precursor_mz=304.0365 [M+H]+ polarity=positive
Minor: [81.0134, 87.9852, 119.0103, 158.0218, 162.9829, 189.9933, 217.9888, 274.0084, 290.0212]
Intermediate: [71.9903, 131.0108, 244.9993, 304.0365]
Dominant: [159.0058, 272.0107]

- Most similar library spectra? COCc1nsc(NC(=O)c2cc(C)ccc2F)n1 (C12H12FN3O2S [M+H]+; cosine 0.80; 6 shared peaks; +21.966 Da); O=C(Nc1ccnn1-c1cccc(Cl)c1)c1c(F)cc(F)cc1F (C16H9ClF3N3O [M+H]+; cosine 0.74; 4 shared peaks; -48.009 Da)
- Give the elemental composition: C11H8F3N3O2S
- Parent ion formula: C11H9F3N3O2S+
- What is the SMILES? COCc1nsc(NC(=O)c2cc(F)c(F)cc2F)n1
- Instrument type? Bruker timsTOF Pro 2
- Collision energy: stepped 20/40/60 eV
- Collision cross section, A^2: 157.2
